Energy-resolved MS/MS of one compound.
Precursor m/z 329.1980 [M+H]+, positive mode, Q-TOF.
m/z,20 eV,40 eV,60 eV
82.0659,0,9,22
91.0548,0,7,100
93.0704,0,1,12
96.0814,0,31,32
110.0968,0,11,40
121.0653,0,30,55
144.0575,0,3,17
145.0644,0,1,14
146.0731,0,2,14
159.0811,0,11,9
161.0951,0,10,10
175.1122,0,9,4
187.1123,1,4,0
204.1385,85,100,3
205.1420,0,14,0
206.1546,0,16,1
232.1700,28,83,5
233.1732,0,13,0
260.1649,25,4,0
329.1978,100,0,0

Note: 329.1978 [C18H25N4O2+] is the top peak at low CE, replaced by 91.0548 [C7H7+] once the energy is high.
What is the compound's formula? C18H24N4O2. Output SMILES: COc1ccccc1CC1CCN(C(=O)C(C)n2cncn2)CC1. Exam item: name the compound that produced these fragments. 1-{4-[(2-methoxyphenyl)methyl]piperidin-1-yl}-2-(1H-1,2,4-triazol-1-yl)propan-1-one.
